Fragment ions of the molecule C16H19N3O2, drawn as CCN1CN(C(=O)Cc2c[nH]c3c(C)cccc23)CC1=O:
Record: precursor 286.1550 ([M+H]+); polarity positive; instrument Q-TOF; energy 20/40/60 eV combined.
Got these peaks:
115.055 [4] "C9H7+" / 142.066 [4] "C10H8N+" / 143.074 [8] "C10H9N+" / 144.082 [100] "C10H10N+" / 158.097 [4] / 184.076 [4] "C12H10NO+" / 185.108 [9] "C12H13N2+" / 201.103 [11] "C12H13N2O+"
Collision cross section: 172.4
